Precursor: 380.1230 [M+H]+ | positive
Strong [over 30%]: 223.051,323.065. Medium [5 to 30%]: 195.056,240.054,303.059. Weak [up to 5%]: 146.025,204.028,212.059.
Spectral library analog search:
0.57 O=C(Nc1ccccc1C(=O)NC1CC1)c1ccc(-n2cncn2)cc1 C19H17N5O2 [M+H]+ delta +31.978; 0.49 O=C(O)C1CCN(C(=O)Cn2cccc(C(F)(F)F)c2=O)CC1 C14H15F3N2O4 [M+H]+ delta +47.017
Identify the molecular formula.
C18H16F3N3O3
Fragment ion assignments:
323.065 C15H10F3N2O3+; 303.059 C15H9F2N2O3+; 204.028 C8H5F3NO2+
Which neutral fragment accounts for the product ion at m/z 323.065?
C3H7N
Proposed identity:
N-[2-(cyclopropylcarbamoyl)phenyl]-2-(2,2,2-trifluoroethoxy)pyridine-4-carboxamide
Structure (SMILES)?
O=C(NC1CC1)c1ccccc1NC(=O)c1ccnc(OCC(F)(F)F)c1
Instrument:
Bruker timsTOF Pro 2
Energy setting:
40 eV
